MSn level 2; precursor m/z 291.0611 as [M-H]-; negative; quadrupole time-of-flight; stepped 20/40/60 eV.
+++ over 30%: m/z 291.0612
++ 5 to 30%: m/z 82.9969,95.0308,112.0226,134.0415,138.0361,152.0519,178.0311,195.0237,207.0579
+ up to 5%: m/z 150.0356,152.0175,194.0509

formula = C14H13FN2O2S
smiles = O=C(CNC(=O)c1ccc(F)cc1)NCc1cccs1
name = 2-[(4-fluorophenyl)formamido]-N-[(thiophen-2-yl)methyl]acetamide
